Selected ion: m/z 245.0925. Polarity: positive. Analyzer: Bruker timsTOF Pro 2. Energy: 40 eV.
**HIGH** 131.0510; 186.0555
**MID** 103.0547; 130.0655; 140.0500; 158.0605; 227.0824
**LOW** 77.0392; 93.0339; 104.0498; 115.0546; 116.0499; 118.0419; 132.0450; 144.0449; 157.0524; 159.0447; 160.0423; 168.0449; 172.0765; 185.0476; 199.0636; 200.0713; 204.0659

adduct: [M+H]+
candidate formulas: C13H12N2O3 (+1.8 ppm), C8H15F3N2OS (-2.0 ppm), C10H16ClF3O (+4.3 ppm); 21 CHNOPSFCl formulas within 10 ppm
formula: C13H12N2O3
name: 4-(3-hydroxyphenoxy)-N-methylpyridine-2-carboxamide
smiles: CNC(=O)c1cc(Oc2cccc(O)c2)ccn1
